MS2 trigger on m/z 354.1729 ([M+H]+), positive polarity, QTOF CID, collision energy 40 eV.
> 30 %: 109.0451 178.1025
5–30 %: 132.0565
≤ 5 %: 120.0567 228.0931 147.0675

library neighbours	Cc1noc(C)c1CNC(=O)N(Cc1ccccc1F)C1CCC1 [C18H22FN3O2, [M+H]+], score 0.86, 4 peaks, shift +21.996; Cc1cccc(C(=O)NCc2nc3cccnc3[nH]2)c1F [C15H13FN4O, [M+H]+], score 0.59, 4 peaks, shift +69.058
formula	C19H20FN5O
groups	amide, tertiary amine, benzene ring, pyridine, pyrrolidine, aryl fluoride
smiles	O=C(NCc1nnc2ccccn12)C1CCCN1Cc1ccc(F)cc1
